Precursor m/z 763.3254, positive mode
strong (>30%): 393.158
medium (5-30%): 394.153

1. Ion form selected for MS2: [2M+Na]+
2. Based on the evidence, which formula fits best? C16H26N4O4S
3. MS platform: Bruker timsTOF Pro 2
4. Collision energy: 20 eV
5. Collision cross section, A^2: 268.6
